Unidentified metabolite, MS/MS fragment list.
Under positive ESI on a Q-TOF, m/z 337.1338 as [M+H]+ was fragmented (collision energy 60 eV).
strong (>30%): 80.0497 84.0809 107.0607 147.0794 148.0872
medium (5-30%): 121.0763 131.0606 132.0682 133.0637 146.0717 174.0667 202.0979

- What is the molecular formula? C15H20N4O3S
- Assigned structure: Cc1n[nH]c2cc(NC(=O)C3CCCN(S(C)(=O)=O)C3)ccc12
